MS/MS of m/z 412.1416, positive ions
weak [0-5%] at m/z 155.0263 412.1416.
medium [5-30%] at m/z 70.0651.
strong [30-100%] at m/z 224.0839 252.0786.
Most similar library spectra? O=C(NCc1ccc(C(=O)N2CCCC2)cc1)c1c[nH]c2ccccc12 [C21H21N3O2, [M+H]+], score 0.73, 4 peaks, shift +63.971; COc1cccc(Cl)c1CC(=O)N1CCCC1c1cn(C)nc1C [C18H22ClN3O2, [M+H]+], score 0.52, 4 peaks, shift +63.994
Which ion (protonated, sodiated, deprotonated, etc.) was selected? [M+H]+
Neutral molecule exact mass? 411.1350
Possible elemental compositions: C13H28Cl2FN3O6 (+1.0 ppm), C22H22ClN3O3 (-1.6 ppm), C17H31Cl2N3S2 (+1.6 ppm), C12H25N7O5S2 (-3.7 ppm), C16H27Cl2N3O5 (+3.8 ppm); 81 CHNOPSFCl formulas within 5 ppm
Elemental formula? C22H22ClN3O3
Identify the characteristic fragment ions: 70.0651 = pyrrolinium (proline/pyrrolidine immonium)
Compound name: 2-(4-CHLORO-2-METHYLPHENOXY)-1-{2-[3-(3-METHYLPHENYL)-1,2,4-OXADIAZOL-5-YL]PYRROLIDIN-1-YL}ETHAN-1-ONE
Structure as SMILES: C(Oc1ccc(Cl)cc1C)C(=O)N1CCCC1c1nc(-c2cccc(C)c2)no1
Instrument: Orbitrap ID-X
CE: 20% (normalized)
